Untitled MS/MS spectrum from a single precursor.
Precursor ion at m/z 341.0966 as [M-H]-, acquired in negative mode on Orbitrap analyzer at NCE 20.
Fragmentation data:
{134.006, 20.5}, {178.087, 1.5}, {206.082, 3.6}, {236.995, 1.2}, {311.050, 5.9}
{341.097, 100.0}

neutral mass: 342.1038
fragments: 311.050 C16H11N2O3S-; 206.082 C11H12NO3-; 134.006 C7H4NS-
formula: C18H18N2O3S
smiles: COc1ccc(C(C)NC(=O)c2ccc3ncsc3c2)cc1OC
